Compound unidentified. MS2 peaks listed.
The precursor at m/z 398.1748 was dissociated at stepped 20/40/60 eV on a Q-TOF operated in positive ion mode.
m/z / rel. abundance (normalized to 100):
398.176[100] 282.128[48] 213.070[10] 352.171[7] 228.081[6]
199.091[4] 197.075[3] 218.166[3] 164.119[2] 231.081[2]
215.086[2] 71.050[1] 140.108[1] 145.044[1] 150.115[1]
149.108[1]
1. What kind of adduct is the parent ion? [M+H]+
2. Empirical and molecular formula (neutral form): C18H27N3O5S
3. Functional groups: carboxylic acid, sulfonamide, pyrrolidine, imidazole
4. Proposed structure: C(=O)(O)C1C(C2CCCO2)CCN1S(=O)(=O)c1cn(CC2CC2)c(CC)n1
